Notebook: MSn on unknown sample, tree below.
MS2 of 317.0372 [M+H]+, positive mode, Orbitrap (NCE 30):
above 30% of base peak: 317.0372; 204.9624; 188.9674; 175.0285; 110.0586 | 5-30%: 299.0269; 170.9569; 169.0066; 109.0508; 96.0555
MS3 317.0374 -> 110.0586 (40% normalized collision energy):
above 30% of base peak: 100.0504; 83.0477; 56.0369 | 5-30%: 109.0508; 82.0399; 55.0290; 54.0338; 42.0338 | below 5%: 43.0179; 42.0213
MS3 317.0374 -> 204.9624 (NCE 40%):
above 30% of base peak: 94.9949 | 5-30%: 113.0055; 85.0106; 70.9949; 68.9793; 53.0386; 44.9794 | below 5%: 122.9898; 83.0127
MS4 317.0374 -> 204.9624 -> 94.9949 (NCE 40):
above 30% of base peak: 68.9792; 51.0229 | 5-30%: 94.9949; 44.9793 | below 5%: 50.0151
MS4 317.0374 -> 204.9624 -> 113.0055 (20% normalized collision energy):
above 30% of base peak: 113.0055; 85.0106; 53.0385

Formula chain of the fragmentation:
C10H13N4O4S2+ -(C6H7O4S2)-> C4H6N4+
C10H13N4O4S2+ -(C4H8N4)-> C6H5O4S2+ -(CH2O4S)-> C5H3S+
C10H13N4O4S2+ -(C4H8N4)-> C6H5O4S2+ -(CO3S)-> C5H5OS+
{"formula": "C10H12N4O4S2", "smiles": "Cc1cc(S(=O)(=O)NCCc2ncn[nH]2)sc1C(=O)O"}
